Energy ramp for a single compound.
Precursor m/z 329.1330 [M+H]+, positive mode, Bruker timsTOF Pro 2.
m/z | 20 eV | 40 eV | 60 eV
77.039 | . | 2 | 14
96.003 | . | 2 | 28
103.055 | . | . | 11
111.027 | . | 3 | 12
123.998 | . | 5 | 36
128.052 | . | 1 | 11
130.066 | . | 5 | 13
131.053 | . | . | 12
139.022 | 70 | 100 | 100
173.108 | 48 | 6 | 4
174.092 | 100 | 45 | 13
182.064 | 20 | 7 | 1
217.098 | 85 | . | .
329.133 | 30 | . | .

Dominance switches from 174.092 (C11H12NO+) to 139.022 (C7H7OS+) across the collision energy range.
Determine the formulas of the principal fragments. 217.098 C12H13N2O2+; 182.064 C9H12NOS+; 174.092 C11H12NO+; 173.108 C11H13N2+; 139.022 C7H7OS+; 130.066 C9H8N+; 128.052 C6H10NS+; 123.998 C6H4OS+
Neutral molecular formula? C18H20N2O2S
Structure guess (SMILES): CCc1ccc(C(=O)NCCN2CCc3ccccc3C2=O)s1
Compound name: 5-ethyl-N-[2-(1-oxo-1,2,3,4-tetrahydroisoquinolin-2-yl)ethyl]thiophene-2-carboxamide
